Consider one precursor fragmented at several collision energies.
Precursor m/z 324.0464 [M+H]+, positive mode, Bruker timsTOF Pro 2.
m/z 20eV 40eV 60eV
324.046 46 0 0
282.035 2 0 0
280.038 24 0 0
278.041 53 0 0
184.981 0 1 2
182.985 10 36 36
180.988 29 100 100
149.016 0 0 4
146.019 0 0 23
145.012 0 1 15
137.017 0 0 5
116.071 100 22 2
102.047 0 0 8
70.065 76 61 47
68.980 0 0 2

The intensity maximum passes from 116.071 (C5H10NO2+) at low energy to 180.988 (C9H6ClS+) at high energy.
Formula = C15H14ClNO3S
Smiles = O=C(O)C1CCCN1C(=O)Cc1csc2ccc(Cl)cc12
Name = 1-[2-(5-chloro-1-benzothiophen-3-yl)acetyl]pyrrolidine-2-carboxylic acid
